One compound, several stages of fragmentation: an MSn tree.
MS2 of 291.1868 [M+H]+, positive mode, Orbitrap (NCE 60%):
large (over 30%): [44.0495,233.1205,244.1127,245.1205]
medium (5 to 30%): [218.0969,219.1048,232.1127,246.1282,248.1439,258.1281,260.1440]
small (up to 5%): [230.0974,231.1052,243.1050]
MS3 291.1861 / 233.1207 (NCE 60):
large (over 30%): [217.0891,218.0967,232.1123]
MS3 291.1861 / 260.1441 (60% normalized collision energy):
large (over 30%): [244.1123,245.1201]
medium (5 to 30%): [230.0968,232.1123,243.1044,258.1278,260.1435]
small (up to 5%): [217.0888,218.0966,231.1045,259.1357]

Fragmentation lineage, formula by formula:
C20H23N2+, minus C3H8N gives C17H15N+
C20H23N2+, minus CH5N gives C19H18N+
{"formula": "C20H22N2", "class": "Benzocycloheptapyridines", "name": "Azatadine", "smiles": "CN1CCC(=C2c3ccccc3CCc3cccnc32)CC1"}
